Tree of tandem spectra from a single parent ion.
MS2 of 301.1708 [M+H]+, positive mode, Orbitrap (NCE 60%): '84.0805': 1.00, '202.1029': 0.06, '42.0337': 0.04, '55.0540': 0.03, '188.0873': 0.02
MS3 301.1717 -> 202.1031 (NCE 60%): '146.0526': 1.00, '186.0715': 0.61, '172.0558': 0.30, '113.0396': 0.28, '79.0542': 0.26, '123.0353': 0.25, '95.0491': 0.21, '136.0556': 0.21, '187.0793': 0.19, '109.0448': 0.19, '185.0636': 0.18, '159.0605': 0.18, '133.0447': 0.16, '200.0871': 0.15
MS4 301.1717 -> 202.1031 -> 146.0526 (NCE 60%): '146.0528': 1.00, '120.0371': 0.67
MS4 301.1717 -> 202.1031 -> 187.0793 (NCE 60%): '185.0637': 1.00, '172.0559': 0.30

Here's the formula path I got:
C18H22FN2O+ -(C5H9NO)-> C13H13FN+ -(CH3)-> C12H10FN+
Q: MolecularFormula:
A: C18H21FN2O
Q: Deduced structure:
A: Cc1cc(C(=O)CN2CCCC2)c(C)n1-c1ccc(F)cc1
